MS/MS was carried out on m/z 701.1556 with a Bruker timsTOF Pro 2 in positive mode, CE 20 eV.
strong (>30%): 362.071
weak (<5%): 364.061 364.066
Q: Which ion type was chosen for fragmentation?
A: [2M+Na]+
Q: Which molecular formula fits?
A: C13H17N5O2S2
